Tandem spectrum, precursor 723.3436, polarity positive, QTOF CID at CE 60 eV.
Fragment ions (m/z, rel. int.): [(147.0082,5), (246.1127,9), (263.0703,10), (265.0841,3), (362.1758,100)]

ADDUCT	[2M+H]+
FORMULA	C23H23NO3
NAME	3-methyl-8-(4-methylpiperidine-1-carbonyl)-2-phenyl-4H-chromen-4-one
SMILES	Cc1c(-c2ccccc2)oc2c(C(=O)N3CCC(C)CC3)cccc2c1=O
